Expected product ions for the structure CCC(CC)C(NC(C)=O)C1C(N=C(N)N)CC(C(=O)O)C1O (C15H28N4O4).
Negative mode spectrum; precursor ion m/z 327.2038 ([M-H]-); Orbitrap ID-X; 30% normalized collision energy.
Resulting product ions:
m/z 41.0141|96  58.0293|999  65.0392|114  83.0497|648  140.1075|212  142.0616|125  147.1173|149  165.1278|496  191.1070|98  206.1654|197  250.1551|147  285.1811|263.
